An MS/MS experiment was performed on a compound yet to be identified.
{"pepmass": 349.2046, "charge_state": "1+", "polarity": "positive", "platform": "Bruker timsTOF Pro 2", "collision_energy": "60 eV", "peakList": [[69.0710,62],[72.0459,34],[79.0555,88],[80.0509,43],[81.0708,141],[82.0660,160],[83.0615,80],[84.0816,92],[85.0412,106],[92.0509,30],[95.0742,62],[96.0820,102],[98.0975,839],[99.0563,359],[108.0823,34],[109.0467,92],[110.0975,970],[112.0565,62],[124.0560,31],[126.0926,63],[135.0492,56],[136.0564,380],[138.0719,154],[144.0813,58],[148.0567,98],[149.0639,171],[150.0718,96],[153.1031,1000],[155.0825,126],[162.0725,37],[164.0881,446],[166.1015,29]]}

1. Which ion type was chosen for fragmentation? [M+H]+
2. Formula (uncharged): C18H25FN4O2
3. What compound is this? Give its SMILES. CC(C(=O)NC(=O)NC1CC1)N1CCC(Nc2ccc(F)cc2)CC1
4. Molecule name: 3-cyclopropyl-1-(2-{4-[(4-fluorophenyl)amino]piperidin-1-yl}propanoyl)urea
